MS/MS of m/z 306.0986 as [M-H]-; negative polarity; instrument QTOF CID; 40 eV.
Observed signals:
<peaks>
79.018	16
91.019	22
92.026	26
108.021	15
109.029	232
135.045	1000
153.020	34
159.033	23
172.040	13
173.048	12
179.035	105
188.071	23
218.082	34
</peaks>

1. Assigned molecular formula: C15H17NO6
2. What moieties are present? carboxylic acid, amide, benzene ring, morpholine
3. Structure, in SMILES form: c1ccc2c(c1C(=O)N1CCOC(CC(=O)O)C1)OCCO2
